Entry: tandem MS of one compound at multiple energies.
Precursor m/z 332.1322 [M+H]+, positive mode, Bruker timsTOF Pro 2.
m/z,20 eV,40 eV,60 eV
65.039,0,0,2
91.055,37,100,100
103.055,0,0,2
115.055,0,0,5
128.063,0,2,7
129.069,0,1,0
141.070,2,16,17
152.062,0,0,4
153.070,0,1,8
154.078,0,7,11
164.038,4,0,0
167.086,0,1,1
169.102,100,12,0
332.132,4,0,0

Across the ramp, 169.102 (C13H13+) is the base peak at the low end and 91.055 (C7H7+) at the high end.
Question: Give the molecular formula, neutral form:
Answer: C18H21NO3S
Question: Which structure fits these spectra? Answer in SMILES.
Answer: O=C(CS(=O)(=O)C1CC1)N1C2C=C(c3ccccc3)CC1CC2
